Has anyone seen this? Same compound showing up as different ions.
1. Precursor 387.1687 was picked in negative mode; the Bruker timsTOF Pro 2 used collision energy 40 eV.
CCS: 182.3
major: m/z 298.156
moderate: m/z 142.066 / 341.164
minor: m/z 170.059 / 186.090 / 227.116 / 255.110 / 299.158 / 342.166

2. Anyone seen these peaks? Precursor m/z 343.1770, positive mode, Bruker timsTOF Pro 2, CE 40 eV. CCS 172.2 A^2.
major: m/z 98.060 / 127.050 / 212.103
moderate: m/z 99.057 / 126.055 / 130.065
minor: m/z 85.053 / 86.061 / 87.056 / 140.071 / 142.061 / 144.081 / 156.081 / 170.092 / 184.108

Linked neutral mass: 342.1705 from 387.1687 as [M+HCOO]-, 342.1697 from 343.1770 as [M+H]+
{"formula": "C18H22N4O3", "fragments": "from the [M+HCOO]- precursor, 341.164 C18H21N4O3-, 298.156 C17H20N3O2-, 142.066 C10H8N-", "smiles": "O=C(CN1CCOCC1Cc1c[nH]c2ccccc12)N1CCNC1=O", "name": "1-(2-{3-[(1H-indol-3-yl)methyl]morpholin-4-yl}acetyl)imidazolidin-2-one"}
